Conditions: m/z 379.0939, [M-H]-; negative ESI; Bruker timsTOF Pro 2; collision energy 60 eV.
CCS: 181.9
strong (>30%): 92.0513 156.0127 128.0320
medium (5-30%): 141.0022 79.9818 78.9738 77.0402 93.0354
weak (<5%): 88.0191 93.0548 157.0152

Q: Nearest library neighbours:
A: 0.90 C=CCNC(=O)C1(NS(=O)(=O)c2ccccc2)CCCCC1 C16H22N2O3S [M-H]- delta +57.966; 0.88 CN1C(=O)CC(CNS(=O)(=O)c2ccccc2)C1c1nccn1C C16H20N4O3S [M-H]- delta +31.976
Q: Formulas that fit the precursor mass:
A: C18H18F2N2O3S (+1.5 ppm), C23H15F3O2 (-3.3 ppm), C12H25FO8S2 (+9.7 ppm); 165 CHNOPSFCl formulas within 10 ppm
Q: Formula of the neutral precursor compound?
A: C18H18F2N2O3S
Q: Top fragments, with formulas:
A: 156.0127 C6H6NO2S-; 128.0320 C6H4F2N-; 79.9818 H2NO2S-
Q: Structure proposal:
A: O=C(Nc1ccc(F)c(F)c1)C1CCN(S(=O)(=O)c2ccccc2)CC1
